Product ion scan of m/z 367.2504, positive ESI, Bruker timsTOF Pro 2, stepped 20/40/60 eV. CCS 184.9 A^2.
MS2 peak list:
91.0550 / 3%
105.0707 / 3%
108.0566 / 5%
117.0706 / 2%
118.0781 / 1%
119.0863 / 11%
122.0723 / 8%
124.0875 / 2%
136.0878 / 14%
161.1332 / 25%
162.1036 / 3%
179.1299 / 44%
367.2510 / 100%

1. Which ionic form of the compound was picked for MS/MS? [M+H]+
2. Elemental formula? C22H30N4O
3. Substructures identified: amide; aniline nitrogen; benzene ring
4. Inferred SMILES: CC(C)Cc1ccc(C(C)C(=O)N2CCCN(c3cccnn3)CC2)cc1
